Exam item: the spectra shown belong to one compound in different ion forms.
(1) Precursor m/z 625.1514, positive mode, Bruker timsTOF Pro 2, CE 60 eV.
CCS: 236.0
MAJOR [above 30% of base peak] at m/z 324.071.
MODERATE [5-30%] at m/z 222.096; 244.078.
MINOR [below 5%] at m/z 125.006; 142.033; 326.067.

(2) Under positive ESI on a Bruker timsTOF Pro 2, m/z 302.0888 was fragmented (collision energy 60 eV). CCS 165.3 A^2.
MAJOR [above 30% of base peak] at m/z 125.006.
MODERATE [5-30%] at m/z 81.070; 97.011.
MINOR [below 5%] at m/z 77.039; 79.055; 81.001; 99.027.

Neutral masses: 301.0811 from 625.1514 as [2M+Na]+; 301.0815 from 302.0888 as [M+H]+.
Formula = C13H19NO3S2
Fragments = from the [M+H]+ precursor, 125.006 C6H5OS+; 99.027 C5H7S+; 97.011 C5H5S+; 81.070 C6H9+; 79.055 C6H7+
Smiles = Cc1ccsc1C(=O)NC1CCCC(S(C)(=O)=O)C1
